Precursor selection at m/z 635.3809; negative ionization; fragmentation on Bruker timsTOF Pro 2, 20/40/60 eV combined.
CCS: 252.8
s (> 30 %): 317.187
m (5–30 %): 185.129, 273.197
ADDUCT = [2M-H]-
FORMULA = C18H26N2O3
FRAGMENTS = 317.187 C18H25N2O3-, 273.197 C17H25N2O-, 185.129 C9H17N2O2-
SMILES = c1(CCC(=O)N2CCCN(C(CC)C(=O)O)CC2)ccccc1
